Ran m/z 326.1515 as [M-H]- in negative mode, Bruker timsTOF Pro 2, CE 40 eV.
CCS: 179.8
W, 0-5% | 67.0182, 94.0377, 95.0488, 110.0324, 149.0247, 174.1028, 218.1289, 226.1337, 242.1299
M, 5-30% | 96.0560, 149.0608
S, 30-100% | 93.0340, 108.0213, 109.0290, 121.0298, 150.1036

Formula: C18H21N3O3
Precursor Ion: C18H20N3O3-
Smiles: Cc1cnn(CC2CC2)c1NC(=O)C1Oc2ccccc2OC1C
Name: N-[1-(cyclopropylmethyl)-4-methyl-1H-pyrazol-5-yl]-3-methyl-2,3-dihydro-1,4-benzodioxine-2-carboxamide
